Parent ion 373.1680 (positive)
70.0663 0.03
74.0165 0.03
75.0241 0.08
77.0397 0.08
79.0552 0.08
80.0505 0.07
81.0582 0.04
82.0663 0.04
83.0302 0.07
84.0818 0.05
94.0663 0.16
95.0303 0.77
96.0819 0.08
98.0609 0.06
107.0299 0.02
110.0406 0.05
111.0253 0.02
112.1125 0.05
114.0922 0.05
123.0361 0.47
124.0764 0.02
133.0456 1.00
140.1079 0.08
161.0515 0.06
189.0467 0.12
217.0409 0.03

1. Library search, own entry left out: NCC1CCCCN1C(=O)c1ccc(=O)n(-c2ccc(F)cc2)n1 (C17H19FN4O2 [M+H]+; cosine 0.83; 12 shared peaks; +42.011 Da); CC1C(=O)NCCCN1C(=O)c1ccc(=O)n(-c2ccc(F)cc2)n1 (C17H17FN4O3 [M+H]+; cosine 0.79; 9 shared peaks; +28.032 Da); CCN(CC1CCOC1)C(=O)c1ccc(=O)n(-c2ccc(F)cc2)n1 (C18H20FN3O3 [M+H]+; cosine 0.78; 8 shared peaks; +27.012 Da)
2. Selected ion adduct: [M+H]+
3. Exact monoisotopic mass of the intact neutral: 372.1598
4. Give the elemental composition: C19H21FN4O3
5. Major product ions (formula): 189.0467 C10H6FN2O+, 161.0515 C9H6FN2+, 140.1079 C8H14NO+, 114.0922 C6H12NO+, 112.1125 C7H14N+, 98.0609 C5H8NO+, 96.0819 C6H10N+, 95.0303 C6H4F+
6. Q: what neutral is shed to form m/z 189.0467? C9H16N2O2
7. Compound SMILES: C1(N2CCOC(CNC(=O)c3ccc(=O)n(-c4ccccc4F)n3)C2)CC1
8. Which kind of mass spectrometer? Bruker timsTOF Pro 2
9. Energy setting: 60 eV
10. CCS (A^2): 197.4
